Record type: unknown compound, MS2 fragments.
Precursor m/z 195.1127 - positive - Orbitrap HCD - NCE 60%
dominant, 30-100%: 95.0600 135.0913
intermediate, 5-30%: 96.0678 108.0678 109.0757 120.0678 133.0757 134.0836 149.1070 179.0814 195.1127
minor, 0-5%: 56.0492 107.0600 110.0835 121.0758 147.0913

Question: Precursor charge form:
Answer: [M+H]+
Question: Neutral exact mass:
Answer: 194.1055
Question: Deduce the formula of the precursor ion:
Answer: C10H15N2O2+
Question: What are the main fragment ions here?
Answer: 149.1070 C9H13N2+; 135.0913 C8H11N2+; 134.0836 C8H10N2+; 133.0757 C8H9N2+; 109.0757 C6H9N2+; 108.0678 C6H8N2+; 96.0678 C5H8N2+; 95.0600 C5H7N2+
Question: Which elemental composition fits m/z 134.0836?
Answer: C8H10N2+
Question: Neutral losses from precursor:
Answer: CH2O2 (formic acid (or H2O + CO)) to 149.1070
Question: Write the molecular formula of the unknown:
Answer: C10H14N2O2
Question: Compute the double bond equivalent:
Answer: 5
Question: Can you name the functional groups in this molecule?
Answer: carboxylic acid; imidazole
Question: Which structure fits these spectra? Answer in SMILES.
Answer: c12nc(C)cn1CC(C(=O)O)CC2C
